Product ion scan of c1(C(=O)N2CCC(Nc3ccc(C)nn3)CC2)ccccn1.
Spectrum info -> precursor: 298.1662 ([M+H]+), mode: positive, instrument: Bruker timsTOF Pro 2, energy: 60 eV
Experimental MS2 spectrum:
strong (>30%): 78.0344
medium (5-30%): 110.0718 106.0292
